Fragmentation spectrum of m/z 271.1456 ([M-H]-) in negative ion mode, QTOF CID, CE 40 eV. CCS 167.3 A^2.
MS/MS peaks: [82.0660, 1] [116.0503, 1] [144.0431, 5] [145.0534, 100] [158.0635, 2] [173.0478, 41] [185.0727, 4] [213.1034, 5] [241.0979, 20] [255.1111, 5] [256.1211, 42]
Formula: C16H20N2O2
Fragments: 256.1211 C15H16N2O2-, 255.1111 C15H15N2O2-, 241.0979 C14H13N2O2-, 213.1034 C13H13N2O-, 185.0727 C11H9N2O-, 173.0478 C10H7NO2-, 145.0534 C9H7NO-
Smiles: COc1ccc2[nH]c(C)c(C(=O)N3CCCCC3)c2c1
Name: 5-methoxy-2-methyl-3-(piperidine-1-carbonyl)-1H-indole
